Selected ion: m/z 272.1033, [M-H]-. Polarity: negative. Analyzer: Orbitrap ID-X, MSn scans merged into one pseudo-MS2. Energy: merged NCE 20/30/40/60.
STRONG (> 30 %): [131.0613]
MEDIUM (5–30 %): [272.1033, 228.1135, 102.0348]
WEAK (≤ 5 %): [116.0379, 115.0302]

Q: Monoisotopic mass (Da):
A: 273.1113
Q: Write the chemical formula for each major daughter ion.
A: 228.1135 C13H14N3O-; 131.0613 C8H7N2-; 102.0348 C7H4N-
Q: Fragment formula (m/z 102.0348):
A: C7H4N-
Q: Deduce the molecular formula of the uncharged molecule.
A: C14H15N3O3
Q: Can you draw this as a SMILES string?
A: Cn1nc(C(=O)N2CCC(C(=O)O)C2)c2ccccc21
